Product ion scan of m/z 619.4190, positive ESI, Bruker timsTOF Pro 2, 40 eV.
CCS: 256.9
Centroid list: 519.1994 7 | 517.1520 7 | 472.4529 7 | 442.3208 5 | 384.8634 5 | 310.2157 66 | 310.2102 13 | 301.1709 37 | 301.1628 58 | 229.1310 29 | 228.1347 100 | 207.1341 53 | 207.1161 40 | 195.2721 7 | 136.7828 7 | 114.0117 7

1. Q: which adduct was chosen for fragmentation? [2M+H]+
2. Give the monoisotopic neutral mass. 309.2052
3. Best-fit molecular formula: C16H27N3O3
4. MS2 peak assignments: 228.1347 C10H18N3O3+
5. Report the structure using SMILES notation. O=C(COC1CCCCC1)N1CCCC(N2CCNC2=O)C1
